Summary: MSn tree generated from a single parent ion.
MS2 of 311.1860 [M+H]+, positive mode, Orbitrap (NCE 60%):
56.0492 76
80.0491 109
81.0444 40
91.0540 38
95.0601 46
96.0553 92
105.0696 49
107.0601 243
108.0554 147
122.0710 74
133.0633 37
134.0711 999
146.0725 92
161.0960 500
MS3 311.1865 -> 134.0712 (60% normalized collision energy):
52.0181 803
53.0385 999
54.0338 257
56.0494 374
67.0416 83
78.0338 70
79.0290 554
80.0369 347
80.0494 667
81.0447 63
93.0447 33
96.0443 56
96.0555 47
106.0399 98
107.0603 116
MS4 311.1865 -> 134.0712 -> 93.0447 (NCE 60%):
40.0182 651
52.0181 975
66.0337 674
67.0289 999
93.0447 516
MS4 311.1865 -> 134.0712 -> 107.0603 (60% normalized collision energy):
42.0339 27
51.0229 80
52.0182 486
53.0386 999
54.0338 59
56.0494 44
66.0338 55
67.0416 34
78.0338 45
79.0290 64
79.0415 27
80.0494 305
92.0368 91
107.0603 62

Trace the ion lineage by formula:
C18H23N4O+ -(C11H15NO)-> C7H8N3+ -(C2H3N)-> C5H5N2+
C18H23N4O+ -(C11H15NO)-> C7H8N3+ -(CHN)-> C6H7N2+
Formula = C18H22N4O
Smiles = c1(C(=O)N2CC(Nc3ccncn3)C2)ccc(C(C)(C)C)cc1
Name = N-[1-(4-tert-butylbenzoyl)azetidin-3-yl]pyrimidin-4-amine
